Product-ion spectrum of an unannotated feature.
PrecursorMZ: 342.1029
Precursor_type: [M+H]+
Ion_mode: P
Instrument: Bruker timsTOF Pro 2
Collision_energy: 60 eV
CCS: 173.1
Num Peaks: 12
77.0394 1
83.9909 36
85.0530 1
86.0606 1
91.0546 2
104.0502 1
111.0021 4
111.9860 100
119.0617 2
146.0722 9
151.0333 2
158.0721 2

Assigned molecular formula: C16H15N5O2S
Which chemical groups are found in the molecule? amide; benzene ring; morpholine
Known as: 3-(1-phenyl-1H-1,2,4-triazol-5-yl)-4-(1,2-thiazole-3-carbonyl)morpholine
Annotated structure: C1(c2ncnn2-c2ccccc2)COCCN1C(=O)c1ccsn1
